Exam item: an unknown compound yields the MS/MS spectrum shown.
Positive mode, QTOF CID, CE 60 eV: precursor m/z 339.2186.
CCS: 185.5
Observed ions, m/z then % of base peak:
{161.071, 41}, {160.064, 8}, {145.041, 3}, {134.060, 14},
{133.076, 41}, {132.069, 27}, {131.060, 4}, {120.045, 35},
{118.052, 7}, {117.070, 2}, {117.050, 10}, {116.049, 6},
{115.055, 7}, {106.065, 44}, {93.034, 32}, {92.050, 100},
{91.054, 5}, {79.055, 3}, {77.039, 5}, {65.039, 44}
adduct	[M+H]+
formula	C20H26N4O
smiles	Cc1ncc(C(=O)NC(C)C(c2ccccc2)N(C)C)c(C2CC2)n1
